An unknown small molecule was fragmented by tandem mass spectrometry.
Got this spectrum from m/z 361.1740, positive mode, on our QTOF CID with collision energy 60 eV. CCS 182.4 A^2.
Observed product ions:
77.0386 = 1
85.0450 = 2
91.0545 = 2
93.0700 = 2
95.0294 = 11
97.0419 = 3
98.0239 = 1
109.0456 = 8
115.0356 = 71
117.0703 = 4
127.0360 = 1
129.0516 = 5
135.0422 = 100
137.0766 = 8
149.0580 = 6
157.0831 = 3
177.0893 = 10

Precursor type [M+H]+; M(neutral) = 361.1740 - 1.0073 = 360.1667 Da.
Taking C17H23F3N2O3 from the 70 candidates at 10 ppm (+1.8 ppm error, RDBE 6).
Given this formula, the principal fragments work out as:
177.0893 C9H12F3+, loss of C8H12N2O3
149.0580 C7H8F3+, loss of C10H16N2O3
137.0766 C9H10F+, loss of C8H14F2N2O3
135.0422 C6H6F3+, loss of C11H18N2O3
115.0356 C6H5F2+, loss of C11H19FN2O3
Suggested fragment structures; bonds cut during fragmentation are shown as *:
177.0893 *C1C2CCC(CC2)C1C(F)(F)F
Final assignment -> rac-(2R,3R)-N-[2,5-dioxo-1-(propan-2-yl)pyrrolidin-3-yl]-3-(trifluoromethyl)bicyclo[2.2.2]octane-2-carboxamide, C17H23F3N2O3, CC(C)N1C(=O)CC(NC(=O)C2C3CCC(CC3)C2C(F)(F)F)C1=O
